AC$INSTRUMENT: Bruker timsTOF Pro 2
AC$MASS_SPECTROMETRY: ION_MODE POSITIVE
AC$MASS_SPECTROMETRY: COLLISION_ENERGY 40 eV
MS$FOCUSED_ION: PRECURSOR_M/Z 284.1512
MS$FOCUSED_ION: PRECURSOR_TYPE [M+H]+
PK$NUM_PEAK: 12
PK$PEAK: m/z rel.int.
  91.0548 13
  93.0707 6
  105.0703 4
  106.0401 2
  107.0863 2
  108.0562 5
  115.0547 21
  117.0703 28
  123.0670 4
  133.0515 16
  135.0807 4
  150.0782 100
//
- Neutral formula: C15H17N5O
- In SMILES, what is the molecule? Cc1ccccc1C(CO)Nc1ncnc2c1ncn2C
